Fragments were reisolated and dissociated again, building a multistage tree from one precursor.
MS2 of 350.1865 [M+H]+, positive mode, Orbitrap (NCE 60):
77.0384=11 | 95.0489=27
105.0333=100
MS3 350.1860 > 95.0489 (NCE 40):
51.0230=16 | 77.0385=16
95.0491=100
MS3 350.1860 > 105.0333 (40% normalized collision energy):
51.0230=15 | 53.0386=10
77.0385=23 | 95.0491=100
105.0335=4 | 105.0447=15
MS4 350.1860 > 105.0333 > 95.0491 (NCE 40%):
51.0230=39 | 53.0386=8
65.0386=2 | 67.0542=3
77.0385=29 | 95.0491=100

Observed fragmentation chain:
C21H24N3O2+ -(C14H19N3O)-> C7H5O+
1. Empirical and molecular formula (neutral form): C21H23N3O2
2. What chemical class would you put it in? N-alkylindoles
3. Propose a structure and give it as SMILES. CCCCCCn1c(O)c(N=NC(=O)c2ccccc2)c2ccccc21
